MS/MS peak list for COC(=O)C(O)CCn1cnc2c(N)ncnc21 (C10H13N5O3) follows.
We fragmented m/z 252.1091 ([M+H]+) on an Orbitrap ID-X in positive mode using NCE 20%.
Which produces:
above 30% of base peak at m/z 117.054 [C5H9O3+],252.109 [C10H14N5O3+].
5-30% at m/z 136.062 [C5H6N5+].
below 5% at m/z 150.077 [C6H8N5+],192.088 [C8H10N5O+].
